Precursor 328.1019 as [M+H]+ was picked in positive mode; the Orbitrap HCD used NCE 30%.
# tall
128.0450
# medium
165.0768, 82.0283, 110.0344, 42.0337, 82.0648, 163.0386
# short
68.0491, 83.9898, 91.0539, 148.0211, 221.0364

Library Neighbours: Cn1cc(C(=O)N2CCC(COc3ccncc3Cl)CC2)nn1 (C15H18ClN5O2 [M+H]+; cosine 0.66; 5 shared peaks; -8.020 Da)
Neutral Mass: 327.0943
Formula: C13H12F3N5O2
Smiles: Cn1cc(C(=O)N2CC(Oc3ccnc(C(F)(F)F)c3)C2)nn1
